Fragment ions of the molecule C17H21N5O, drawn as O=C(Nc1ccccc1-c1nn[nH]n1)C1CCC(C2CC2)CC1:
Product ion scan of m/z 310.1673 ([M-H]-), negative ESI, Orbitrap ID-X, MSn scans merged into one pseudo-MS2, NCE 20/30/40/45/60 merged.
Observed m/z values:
42.009;6,117.046;17,131.038;100 <C8H5NO->,132.046;4 <C8H6NO->,168.082;4 <C12H10N->,236.144;8,254.155;22,267.150;24,310.167;63 <C17H20N5O->
